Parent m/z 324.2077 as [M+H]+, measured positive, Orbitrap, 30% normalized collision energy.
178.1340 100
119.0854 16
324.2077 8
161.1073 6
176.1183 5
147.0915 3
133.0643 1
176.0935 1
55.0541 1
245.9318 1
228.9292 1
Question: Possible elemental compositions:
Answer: C20H25N3O (+2.0 ppm), C18H30NO2P (-3.1 ppm), C10H23F2N9O (+3.3 ppm); 8 CHNOPSFCl formulas within 5 ppm
Question: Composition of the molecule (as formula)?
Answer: C20H25N3O
Question: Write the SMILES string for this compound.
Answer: CCc1ccc(CC(=O)N2CCC(c3nccc(C)n3)CC2)cc1
